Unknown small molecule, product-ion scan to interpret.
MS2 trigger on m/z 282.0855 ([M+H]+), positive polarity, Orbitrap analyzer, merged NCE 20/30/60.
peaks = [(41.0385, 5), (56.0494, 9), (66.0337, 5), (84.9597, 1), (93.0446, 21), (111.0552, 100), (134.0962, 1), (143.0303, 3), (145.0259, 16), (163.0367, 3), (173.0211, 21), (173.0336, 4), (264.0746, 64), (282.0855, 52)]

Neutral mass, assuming [M+H]+: 282.0855 - 1.0073 = 281.0782 Da.
formula_candidates=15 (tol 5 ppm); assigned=C13H10F3N3O; error=+2.2 ppm; rdbe=9
Fragments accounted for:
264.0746 C13H9F3N3+, loss of water (H2O)
173.0211 C8H4F3O+, loss of C5H7N3
145.0259 C7H4F3+, loss of C6H7N3O
93.0446 C5H5N2+, loss of C8H6F3NO
Observed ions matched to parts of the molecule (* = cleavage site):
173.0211 *C(=O)c1ccc(C(F)(F)F)cc1
145.0259 *c1ccc(C(F)(F)F)cc1
93.0446 *c1ccc(N)cn1
Which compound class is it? Trifluoromethylbenzenes
Our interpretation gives TFAP (C13H10F3N3O): Nc1ccc(NC(=O)c2ccc(C(F)(F)F)cc2)nc1
